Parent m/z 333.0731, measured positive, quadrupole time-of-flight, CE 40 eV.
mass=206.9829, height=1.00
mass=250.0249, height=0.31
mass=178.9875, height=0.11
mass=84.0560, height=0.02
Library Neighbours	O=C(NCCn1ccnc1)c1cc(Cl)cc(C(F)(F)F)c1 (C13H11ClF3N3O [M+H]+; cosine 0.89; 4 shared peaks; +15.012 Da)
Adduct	[M+H]+
Formula	C13H12ClF3N4O
Smiles	Cc1nncn1CCNC(=O)c1cc(Cl)cc(C(F)(F)F)c1
